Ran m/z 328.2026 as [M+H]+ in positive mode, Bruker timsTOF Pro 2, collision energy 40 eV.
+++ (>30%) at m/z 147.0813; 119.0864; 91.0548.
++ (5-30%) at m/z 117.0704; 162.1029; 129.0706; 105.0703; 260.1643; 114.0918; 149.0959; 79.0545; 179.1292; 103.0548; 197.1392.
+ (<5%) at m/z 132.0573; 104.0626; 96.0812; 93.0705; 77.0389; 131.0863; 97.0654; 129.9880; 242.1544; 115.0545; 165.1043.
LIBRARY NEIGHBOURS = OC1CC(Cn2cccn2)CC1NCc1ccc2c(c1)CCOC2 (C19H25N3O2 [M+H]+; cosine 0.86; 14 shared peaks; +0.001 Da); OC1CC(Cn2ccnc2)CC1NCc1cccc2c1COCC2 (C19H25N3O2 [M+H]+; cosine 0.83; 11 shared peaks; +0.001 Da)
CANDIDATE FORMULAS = C14H28F3N3S (-0.9 ppm), C13H31Cl2N5 (-1.0 ppm), C16H26FN3O3 (-1.5 ppm), C19H25N3O2 (+2.0 ppm), C11H29N5O4S (+4.0 ppm); 27 CHNOPSFCl formulas within 10 ppm
FORMULA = C19H25N3O2
FRAGMENTS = 147.0813 C10H11O+, 119.0864 C9H11+, 91.0548 C7H7+
DIAGNOSTIC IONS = 91.0548 = benzyl/tropylium
SMILES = OC1CC(Cn2cccn2)CC1NCc1cccc2c1COCC2
